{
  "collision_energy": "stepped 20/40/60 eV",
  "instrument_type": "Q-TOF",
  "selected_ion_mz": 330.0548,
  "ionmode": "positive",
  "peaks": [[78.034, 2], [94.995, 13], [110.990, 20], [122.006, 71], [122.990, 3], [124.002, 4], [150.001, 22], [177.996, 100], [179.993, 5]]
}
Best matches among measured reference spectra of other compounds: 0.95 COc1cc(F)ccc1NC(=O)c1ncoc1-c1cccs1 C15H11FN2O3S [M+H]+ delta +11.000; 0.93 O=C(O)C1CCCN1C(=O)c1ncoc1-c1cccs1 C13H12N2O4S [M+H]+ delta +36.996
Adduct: [M+H]+
Formula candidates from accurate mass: C14H9FN5O2P (-0.8 ppm), C15H11N3O4S (+1.5 ppm), C17H9F2NO4 (-7.4 ppm), C11H7N9O2S (+9.7 ppm); 82 CHNOPSFCl formulas within 10 ppm
Write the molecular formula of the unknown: C15H11N3O4S
Precursor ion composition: C15H12N3O4S+
Fragment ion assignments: 177.996 C8H4NO2S+; 150.001 C7H4NOS+; 122.006 C6H4NS+
Which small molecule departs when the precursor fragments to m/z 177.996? C7H8N2O2
Key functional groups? amide, nitro, benzene ring, thiophene
Identify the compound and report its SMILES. Cc1ccc([N+](=O)[O-])cc1NC(=O)c1ncoc1-c1cccs1
Which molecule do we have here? N-(2-methyl-5-nitrophenyl)-5-(thiophen-2-yl)-1,3-oxazole-4-carboxamide
